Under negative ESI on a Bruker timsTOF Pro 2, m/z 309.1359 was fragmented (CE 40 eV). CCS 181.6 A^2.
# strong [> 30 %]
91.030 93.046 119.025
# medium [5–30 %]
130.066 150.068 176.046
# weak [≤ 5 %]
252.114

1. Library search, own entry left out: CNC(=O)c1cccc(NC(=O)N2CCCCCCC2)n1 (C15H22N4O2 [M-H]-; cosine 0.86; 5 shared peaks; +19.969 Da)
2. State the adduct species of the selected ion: [M-H]-
3. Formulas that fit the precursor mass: C17H18N4O2 (+0.6 ppm), C11H24Cl2N6 (-2.5 ppm), C12H19ClN8 (+3.4 ppm), C13H26O6S (-5.9 ppm); 32 CHNOPSFCl formulas within 10 ppm
4. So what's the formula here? C17H18N4O2
5. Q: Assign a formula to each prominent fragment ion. 119.025 C6H3N2O-, 93.046 C5H5N2-, 91.030 C5H3N2-
6. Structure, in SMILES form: CNC(=O)c1cccc(NC(=O)N2CCc3ccccc3C2)n1
